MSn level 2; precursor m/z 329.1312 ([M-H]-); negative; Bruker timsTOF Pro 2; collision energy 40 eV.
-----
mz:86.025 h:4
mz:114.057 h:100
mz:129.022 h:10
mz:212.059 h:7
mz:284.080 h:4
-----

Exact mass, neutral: 330.1380. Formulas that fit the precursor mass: C18H19FN2O3 (+1.5 ppm), C15H20F2N2O4 (-1.9 ppm), C13H28ClFN2S2 (+5.5 ppm), C14H25ClF2O4 (-7.5 ppm), C16H19ClN6 (+7.6 ppm); 57 CHNOPSFCl formulas within 10 ppm. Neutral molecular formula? C18H19FN2O3. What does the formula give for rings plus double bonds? 10. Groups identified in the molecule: amide; phenol; benzene ring; aryl fluoride. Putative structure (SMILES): c1cc(CC(C)NC(=O)CNC(=O)c2cccc(F)c2)ccc1O. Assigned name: 2-[(3-fluorophenyl)formamido]-N-[1-(4-hydroxyphenyl)propan-2-yl]acetamide.
